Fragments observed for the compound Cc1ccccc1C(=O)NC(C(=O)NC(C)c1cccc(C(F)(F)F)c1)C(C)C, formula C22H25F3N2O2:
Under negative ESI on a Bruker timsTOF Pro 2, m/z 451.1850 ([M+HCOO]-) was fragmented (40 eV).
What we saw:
-----
91.0574 : 5
134.0606 : 5 (C8H8NO-)
145.0264 : 7 (C7H4F3-)
168.0617 : 2 (C9H8F2N-)
174.0559 : 2 (C10H8NO2-)
188.1088 : 3
216.1030 : 11 (C13H14NO2-)
270.0597 : 3
313.1156 : 14 (C18H15F2N2O-)
362.1237 : 6
390.1566 : 4
405.1789 : 100 (C22H24F3N2O2-)
-----
CCS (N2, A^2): 203.7
